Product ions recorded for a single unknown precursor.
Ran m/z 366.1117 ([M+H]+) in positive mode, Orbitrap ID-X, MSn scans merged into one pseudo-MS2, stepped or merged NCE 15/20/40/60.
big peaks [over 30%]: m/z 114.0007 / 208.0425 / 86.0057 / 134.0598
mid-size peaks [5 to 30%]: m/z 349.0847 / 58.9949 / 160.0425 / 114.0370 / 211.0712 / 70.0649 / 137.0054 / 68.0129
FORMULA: C16H19N3O5S
NAME: amoxicillin
SMILES: C(=O)(O)C1N2C(=O)C(NC(=O)C(N)c3ccc(O)cc3)C2SC1(C)C
